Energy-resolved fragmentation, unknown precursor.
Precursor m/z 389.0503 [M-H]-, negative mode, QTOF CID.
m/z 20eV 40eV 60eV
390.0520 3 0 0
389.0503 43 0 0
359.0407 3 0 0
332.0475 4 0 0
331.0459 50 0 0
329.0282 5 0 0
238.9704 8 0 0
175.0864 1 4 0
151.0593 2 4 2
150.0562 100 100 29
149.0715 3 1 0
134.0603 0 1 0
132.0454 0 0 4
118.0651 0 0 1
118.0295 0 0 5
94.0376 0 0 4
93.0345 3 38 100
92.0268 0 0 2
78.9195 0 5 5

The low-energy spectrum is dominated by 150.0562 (C8H8NO2-), the high-energy spectrum by 93.0345 (C6H5O-).
fragments: 331.0459 C16H16BrN2O-; 150.0562 C8H8NO2-; 93.0345 C6H5O-
formula: C18H19BrN2O3
smiles: CC(NC(=O)COc1ccc(C(=O)NC)cc1)c1ccc(Br)cc1
name: 4-({[1-(4-bromophenyl)ethyl]carbamoyl}methoxy)-N-methylbenzamide
